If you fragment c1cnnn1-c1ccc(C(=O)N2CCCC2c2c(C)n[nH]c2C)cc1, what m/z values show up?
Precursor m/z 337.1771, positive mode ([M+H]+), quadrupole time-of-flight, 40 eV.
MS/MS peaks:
"ProductMz","RA"
"89.039","0.054"
"104.026","0.048"
"116.050","0.243"
"133.076","0.029"
"144.045","1.000"
"149.108","0.039"
Collision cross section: 186.2
